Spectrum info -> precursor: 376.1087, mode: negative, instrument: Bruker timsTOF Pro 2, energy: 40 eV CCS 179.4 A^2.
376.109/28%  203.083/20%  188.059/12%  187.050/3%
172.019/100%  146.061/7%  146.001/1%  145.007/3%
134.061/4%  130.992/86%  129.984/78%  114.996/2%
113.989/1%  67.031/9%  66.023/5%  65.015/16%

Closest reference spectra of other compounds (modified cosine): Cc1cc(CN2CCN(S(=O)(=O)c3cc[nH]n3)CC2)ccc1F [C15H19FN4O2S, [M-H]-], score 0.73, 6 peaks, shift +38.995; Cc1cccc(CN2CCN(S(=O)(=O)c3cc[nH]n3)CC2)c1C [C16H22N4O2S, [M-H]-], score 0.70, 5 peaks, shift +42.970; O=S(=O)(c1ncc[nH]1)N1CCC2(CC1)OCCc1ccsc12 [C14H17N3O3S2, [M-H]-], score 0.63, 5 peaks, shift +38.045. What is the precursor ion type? [M-H]-. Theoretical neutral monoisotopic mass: 377.1158. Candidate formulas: C16H19N5O4S (+0.5 ppm), C11H14F3N9O3 (-3.2 ppm), C20H21ClFNO3 (-9.1 ppm); 118 CHNOPSFCl formulas within 10 ppm. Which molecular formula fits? C16H19N5O4S. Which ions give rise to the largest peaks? 203.083 C11H11N2O2-, 172.019 C5H6N3O2S-, 130.992 C3H3N2O2S-. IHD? 10. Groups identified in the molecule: amide, sulfonamide, benzene ring, piperazine, pyrazole. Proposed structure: CNC(=O)c1cccc(C(=O)N2CCN(S(=O)(=O)c3cc[nH]n3)CC2)c1.
